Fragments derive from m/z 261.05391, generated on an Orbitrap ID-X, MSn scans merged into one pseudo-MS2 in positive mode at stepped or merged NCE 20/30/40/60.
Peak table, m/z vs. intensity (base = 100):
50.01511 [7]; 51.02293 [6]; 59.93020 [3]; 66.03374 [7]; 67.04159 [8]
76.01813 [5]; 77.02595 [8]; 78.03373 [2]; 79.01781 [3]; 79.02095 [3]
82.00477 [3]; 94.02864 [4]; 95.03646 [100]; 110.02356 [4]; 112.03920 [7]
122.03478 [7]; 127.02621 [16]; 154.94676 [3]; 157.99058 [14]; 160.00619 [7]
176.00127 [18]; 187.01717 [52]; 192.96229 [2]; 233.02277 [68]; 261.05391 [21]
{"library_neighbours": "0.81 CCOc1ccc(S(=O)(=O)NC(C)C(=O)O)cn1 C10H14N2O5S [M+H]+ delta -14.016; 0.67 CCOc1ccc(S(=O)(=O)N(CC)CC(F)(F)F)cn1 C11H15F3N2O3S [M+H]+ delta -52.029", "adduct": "[M+H]+", "formula": "C9H12N2O5S", "smiles": "CCOc1ccc(S(=O)(=O)NCC(=O)O)cn1"}
